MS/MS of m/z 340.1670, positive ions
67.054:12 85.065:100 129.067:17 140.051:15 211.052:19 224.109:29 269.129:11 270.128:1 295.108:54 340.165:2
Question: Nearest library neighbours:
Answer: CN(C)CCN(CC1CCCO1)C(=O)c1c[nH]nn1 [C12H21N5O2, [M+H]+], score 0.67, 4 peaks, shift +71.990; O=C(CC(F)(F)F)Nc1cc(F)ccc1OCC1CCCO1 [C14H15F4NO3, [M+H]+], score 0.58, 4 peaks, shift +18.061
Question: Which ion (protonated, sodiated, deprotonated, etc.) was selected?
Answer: [M+H]+
Question: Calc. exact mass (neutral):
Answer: 339.1594
Question: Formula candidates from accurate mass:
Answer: C16H22FN3O4 (+0.9 ppm), C24H21NO (-7.6 ppm), C9H25N9OS2 (-7.7 ppm), C19H24ClF2N (+9.4 ppm), C11H20F3N7O2 (-9.8 ppm); 42 CHNOPSFCl formulas within 10 ppm
Question: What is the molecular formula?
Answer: C16H22FN3O4
Question: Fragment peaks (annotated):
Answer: 295.108 C14H16FN2O4+, 224.109 C12H15FNO2+, 211.052 C9H8FN2O3+, 140.051 C7H7FNO+, 129.067 C5H9N2O2+, 85.065 C5H9O+, 67.054 C5H7+
Question: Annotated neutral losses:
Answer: C2H7N (dimethylamine or ethylamine) to 295.108
Question: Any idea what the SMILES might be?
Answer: CCNC(=O)NC(=O)CNc1cc(F)ccc1OCC1CCCO1
Question: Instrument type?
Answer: Bruker timsTOF Pro 2
Question: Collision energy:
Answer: 20 eV
Question: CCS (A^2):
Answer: 180.4
